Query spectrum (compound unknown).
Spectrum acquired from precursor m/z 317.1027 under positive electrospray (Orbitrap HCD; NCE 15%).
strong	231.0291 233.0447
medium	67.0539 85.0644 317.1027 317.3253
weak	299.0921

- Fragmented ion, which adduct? [M+H]+
- Identify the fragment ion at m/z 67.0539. C5H7+
- Molecular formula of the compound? C17H16O6
- Calculate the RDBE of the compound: 10
- Structural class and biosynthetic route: Shikimates and Phenylpropanoids / Coumarins / Furocoumarins
- Substructure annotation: methoxy, benzene ring, furan, epoxide
- Elucidated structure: COc1c2ccoc2c(OCC2OC2(C)C)c2oc(=O)ccc12
- Name: Byakangelicol
- Natural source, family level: Apiaceae
